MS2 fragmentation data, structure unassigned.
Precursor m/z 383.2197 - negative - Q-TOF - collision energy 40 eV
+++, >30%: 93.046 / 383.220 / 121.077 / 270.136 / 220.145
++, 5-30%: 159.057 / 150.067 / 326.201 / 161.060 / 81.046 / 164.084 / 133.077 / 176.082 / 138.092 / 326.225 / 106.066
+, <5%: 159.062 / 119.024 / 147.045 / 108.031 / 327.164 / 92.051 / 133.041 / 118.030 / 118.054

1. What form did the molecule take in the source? [M-H]-
2. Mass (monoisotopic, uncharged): 384.2274
3. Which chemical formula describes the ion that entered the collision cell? C20H27N6O2-
4. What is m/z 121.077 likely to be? C7H9N2-
5. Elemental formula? C20H28N6O2
6. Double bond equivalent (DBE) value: 10
7. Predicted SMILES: CNC(=O)c1cccnc1NCC1CC(=O)N(C(C)(C)C)C1c1cnn(C)c1
